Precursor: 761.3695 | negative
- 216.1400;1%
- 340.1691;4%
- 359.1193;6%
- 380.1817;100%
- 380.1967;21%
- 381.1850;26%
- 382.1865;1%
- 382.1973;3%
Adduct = [2M-H]-
Formula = C17H22F3N7
Fragments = 340.1691 C17H19FN7-
Name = 2-[3-(5-cyclopropyl-1H-1,2,4-triazol-3-yl)piperidin-1-yl]-N,N-dimethyl-6-(trifluoromethyl)pyrimidin-4-amine
Smiles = CN(C)c1cc(C(F)(F)F)nc(N2CCCC(c3n[nH]c(C4CC4)n3)C2)n1
Instrument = Bruker timsTOF Pro 2
Collision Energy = stepped 20/40/60 eV
Ccs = 266.2
